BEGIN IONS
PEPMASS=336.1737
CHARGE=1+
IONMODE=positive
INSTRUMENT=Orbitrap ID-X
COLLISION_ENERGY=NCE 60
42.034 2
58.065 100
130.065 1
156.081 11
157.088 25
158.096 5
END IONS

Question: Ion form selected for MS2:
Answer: [M+H]+
Question: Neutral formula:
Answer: C17H25N3O2S
Question: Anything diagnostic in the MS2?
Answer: 58.065 = dimethyliminium
Question: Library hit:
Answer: Almotriptan
Question: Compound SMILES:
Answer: CN(C)CCc1c[nH]c2ccc(CS(=O)(=O)N3CCCC3)cc12
